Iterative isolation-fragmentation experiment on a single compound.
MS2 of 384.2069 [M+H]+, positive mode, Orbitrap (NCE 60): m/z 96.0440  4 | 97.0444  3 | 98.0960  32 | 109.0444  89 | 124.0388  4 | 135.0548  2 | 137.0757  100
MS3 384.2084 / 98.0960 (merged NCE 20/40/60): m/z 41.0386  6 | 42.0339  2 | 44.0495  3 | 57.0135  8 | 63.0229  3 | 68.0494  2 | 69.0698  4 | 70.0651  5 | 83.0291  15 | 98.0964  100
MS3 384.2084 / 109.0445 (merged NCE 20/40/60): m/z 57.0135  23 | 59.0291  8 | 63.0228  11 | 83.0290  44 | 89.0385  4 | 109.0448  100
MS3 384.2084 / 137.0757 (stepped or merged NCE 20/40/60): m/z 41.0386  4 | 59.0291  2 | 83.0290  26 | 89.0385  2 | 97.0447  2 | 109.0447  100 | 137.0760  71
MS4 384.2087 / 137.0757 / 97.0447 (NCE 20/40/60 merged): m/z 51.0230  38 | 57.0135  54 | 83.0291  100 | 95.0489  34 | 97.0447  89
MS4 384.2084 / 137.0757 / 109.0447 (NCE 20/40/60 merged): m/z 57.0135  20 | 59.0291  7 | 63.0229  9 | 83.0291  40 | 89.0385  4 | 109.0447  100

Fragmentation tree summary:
C22H27FN3O2+, minus C16H15FN2O2 gives C6H12N+
C22H27FN3O2+, minus C13H17N3O2 gives C9H10F+, minus C3H4 gives C6H6F+
C22H27FN3O2+, minus C13H17N3O2 gives C9H10F+, minus C2H4 gives C7H6F+
FORMULA	C22H26FN3O2
SMILES	CC(C)(C(=O)N1CCC(CNC(=O)c2ccccn2)CC1)c1ccc(F)cc1
